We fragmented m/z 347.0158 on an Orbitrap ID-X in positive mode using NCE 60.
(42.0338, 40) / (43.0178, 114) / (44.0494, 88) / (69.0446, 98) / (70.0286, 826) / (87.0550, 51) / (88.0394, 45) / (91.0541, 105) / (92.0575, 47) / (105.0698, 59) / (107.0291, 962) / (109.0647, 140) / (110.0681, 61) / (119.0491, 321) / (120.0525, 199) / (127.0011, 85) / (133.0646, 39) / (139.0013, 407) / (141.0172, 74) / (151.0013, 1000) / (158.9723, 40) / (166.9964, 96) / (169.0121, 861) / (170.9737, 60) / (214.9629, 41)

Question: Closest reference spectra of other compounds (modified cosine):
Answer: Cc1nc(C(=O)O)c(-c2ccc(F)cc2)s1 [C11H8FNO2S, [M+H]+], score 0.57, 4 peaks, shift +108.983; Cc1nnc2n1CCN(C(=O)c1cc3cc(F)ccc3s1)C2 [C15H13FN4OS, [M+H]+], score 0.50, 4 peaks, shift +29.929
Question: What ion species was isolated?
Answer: [M+H]+
Question: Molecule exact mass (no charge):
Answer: 346.0093
Question: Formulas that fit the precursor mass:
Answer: C14H8FN4O2PS (-1.3 ppm), C12H11FN2O5S2 (-2.4 ppm), C7H11F4O9P (+2.4 ppm), C12H3FN6O6 (-3.7 ppm); 70 CHNOPSFCl formulas within 5 ppm
Question: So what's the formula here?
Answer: C12H11FN2O5S2
Question: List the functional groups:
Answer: carboxylic acid; amide; sulfonamide; benzene ring; thiophene; aryl fluoride
Question: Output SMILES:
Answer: NC(=O)CC(NS(=O)(=O)c1cc2cc(F)ccc2s1)C(=O)O
